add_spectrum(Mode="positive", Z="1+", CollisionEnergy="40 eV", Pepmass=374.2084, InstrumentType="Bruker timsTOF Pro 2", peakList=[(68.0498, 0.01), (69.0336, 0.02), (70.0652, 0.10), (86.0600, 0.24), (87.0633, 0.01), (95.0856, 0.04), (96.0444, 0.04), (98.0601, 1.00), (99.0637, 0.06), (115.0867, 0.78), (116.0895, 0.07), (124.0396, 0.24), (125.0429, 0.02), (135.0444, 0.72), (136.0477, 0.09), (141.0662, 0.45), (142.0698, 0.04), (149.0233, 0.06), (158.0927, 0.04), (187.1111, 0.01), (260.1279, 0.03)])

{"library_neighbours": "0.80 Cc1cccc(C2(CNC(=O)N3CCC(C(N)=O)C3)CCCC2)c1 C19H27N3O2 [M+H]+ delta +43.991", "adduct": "[M+H]+", "neutral_mass": "373.2002", "formula": "C20H27N3O4", "groups": "amide; urea; benzene ring; pyrrolidine", "smiles": "NC(=O)C1CCN(C(=O)NCC2(c3ccc4c(c3)OCO4)CCCCC2)C1"}
